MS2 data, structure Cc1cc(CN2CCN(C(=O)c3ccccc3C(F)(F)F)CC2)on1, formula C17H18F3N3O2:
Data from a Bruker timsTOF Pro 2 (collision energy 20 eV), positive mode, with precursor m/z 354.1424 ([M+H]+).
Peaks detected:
[
173.0217=26.1 "C8H4F3O+"
216.0644=2.1 "C10H9F3NO+"
242.0796=2.2 "C12H11F3NO+"
271.1060=66.8 "C13H14F3N2O+"
311.1010=6.1 "C15H14F3N2O2+"
334.1374=8.9 "C17H18F2N3O2+"
354.1432=100.0 "C17H19F3N3O2+"
]
CCS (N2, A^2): 180.9
